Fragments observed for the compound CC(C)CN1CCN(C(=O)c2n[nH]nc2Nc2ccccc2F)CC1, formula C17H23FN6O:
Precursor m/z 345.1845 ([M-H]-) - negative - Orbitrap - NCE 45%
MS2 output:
135.036 100
345.184 44
120.025 14
184.087 12
142.040 11
175.030 10
269.176 9
241.145 8
209.140 7
98.097 6
110.041 5
157.040 5
174.023 5
170.071 3
42.009 3
127.029 2
